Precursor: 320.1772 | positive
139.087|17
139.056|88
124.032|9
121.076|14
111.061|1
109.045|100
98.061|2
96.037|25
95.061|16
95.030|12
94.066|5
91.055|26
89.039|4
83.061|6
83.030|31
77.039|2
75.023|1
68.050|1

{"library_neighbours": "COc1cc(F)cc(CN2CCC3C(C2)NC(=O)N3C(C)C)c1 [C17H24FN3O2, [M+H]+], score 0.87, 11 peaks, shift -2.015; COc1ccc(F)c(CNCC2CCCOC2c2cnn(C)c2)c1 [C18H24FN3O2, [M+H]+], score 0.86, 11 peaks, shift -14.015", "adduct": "[M+H]+", "neutral_mass": "319.1696", "formula": "C17H22FN3O2", "smiles": "COc1cc(F)cc(CN2CCOC(Cn3cc(C)cn3)C2)c1", "instrument": "Bruker timsTOF Pro 2", "collision_energy": "60 eV", "ccs": "172.5"}
